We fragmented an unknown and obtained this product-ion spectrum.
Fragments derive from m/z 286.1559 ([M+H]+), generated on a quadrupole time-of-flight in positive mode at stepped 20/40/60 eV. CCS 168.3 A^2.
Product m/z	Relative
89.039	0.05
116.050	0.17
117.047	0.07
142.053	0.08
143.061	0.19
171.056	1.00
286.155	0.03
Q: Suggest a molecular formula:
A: C16H19N3O2
Q: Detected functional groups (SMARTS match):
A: amide; benzene ring; pyrazole
Q: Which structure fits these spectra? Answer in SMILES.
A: CC1COCCN(C(=O)c2ccc(-n3cccn3)cc2)C1
